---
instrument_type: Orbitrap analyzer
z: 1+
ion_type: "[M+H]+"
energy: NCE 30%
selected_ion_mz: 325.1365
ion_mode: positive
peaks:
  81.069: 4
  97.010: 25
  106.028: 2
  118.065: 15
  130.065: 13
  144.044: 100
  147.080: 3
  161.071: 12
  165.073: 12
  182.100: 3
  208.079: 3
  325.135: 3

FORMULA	C19H20N2OS
SMILES	O=C(NCC1(c2ccsc2)CCCC1)c1cc2ccccc2[nH]1
